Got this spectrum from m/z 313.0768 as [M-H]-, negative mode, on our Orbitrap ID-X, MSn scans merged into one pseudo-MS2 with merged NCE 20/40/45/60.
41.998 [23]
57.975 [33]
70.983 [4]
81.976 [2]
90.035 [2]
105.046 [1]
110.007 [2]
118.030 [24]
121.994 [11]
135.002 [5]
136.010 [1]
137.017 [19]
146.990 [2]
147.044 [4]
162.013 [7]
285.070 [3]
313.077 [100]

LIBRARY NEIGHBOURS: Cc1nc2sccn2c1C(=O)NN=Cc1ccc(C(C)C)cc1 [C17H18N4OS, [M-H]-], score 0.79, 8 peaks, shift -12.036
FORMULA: C15H14N4O2S
FRAGMENTS: 162.013 C7H4N3S-; 137.017 C6H5N2S-; 121.994 C5H2N2S-; 118.030 C7H4NO-; 41.998 CNO-
SMILES: COc1cccc(C=NNC(=O)c2c(C)nc3sccn23)c1
